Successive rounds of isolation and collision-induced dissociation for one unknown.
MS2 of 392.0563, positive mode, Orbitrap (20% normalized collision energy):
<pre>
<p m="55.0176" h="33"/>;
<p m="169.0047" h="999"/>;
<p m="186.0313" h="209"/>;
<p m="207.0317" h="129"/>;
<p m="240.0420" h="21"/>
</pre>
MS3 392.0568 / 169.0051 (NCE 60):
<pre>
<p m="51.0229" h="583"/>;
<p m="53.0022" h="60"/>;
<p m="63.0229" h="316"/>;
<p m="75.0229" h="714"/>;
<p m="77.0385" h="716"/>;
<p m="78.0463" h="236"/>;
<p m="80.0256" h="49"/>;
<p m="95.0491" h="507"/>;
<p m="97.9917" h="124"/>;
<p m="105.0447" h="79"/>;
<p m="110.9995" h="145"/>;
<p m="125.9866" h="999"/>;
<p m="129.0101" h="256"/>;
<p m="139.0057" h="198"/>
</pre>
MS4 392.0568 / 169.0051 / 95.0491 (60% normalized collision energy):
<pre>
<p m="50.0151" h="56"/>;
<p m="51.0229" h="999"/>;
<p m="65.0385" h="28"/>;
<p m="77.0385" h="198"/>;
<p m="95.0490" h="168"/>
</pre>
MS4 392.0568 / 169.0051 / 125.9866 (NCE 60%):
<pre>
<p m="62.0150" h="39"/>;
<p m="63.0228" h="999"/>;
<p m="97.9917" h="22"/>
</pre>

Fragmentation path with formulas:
C18H16Cl2N3O3+, minus C10H10ClN3O gives C8H6ClO2+, minus C2H3O gives C6H3ClO+
Adduct	[M+H]+
Formula	C18H15Cl2N3O3
Smiles	o1nc(-c2cccc(Cl)c2)nc1CCNC(=O)c1ccc(Cl)c(OC)c1
